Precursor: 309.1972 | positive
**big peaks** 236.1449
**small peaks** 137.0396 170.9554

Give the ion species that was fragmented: [M+H]+. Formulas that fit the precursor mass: C17H25FN2O2 (-0.3 ppm), C19H29ClO (-2.5 ppm), C20H24N2O (+3.4 ppm), C14H26F2N2O3 (-4.0 ppm), C10H22F2N8O (+4.7 ppm); 8 CHNOPSFCl formulas within 5 ppm. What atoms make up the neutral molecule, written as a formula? C17H25FN2O2. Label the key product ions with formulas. 236.1449 C14H19FNO+. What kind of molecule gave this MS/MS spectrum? Benzene and substituted derivatives / Toluenes. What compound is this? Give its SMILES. Cc1cc(C(=O)N(C)C(CN2CC(O)C2)C(C)C)ccc1F. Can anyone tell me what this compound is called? CCR2 antagonist 3. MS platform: Orbitrap ID-X. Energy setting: 30% (normalized).
